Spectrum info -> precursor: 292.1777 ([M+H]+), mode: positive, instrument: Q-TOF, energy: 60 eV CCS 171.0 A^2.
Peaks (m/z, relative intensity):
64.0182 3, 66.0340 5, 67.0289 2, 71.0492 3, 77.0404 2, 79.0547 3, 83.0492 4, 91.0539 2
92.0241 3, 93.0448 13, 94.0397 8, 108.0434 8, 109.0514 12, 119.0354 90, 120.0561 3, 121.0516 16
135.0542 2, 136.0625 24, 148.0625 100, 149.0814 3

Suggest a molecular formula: C14H21N5O2
Detected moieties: alcohol; aniline nitrogen; pyrazole; pyrimidine
SMILES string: CC(C)(CNc1ncnc2[nH]ncc12)C1(O)CCOCC1
